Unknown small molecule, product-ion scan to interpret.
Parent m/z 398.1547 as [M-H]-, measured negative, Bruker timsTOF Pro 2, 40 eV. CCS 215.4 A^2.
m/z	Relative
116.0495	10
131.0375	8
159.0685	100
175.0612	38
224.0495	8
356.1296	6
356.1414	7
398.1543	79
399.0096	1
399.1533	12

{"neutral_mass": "399.1617", "fragments": "356.1414 C19H22N3O2S-, 356.1296 C20H22NO3S-, 159.0685 C10H9NO-, 131.0375 C8H5NO-, 116.0495 C8H6N-", "formula": "C21H25N3O3S", "rdbe": "11", "groups": "lactam, aniline nitrogen, sulfonamide, benzene ring, piperazine", "smiles": "Cc1cccc(N2CCN(S(=O)(=O)c3ccc4c(c3)CCCC(=O)N4)CC2)c1"}
